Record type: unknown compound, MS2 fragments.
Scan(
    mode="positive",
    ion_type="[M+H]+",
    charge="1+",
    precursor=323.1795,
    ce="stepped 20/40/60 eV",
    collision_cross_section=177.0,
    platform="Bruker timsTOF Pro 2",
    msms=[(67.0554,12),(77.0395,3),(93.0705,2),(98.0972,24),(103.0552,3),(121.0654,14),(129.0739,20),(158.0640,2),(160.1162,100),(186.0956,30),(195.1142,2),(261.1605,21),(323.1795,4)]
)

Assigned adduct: [M+H]+. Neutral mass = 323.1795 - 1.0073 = 322.1722 Da.
How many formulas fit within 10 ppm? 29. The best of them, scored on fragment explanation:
C14H27FN2O3S -1.3 ppm, 76%
C17H26N2O2S +2.2 ppm, 93%
C12H27ClN6S +4.9 ppm, 78%
C10H23FN8OS +7.0 ppm, 83%
The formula C17H26N2O2S best accounts for the observed fragments, at +2.2 ppm and RDBE 6.
Going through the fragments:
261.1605 C15H21N2O2+, loss of C2H6S
186.0956 C9H16NOS+, loss of C8H11NO
160.1162 C8H18NS+, loss of C9H9NO2
129.0739 C7H13S+, loss of C10H14N2O2
121.0654 C8H9O+, loss of C9H18N2OS
98.0972 C6H12N+, loss of C11H15NO2S
77.0395 C6H5+, loss of C11H22N2O2S; phenyl
67.0554 C5H7+, loss of C12H20N2O2S
Structural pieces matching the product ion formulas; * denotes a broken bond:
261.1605 *C1CCC(N(C)C(=O)NCCc2ccc(O)cc2)C1
186.0956 *C(=O)N(C)C1CCC(SCC)C1
160.1162 *N(C)C1CCC(SCC)C1
129.0739 *C1CCC(SCC)C1
The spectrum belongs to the C17H26N2O2S compound CCSC1CCC(N(C)C(=O)NCCc2ccc(O)cc2)C1.
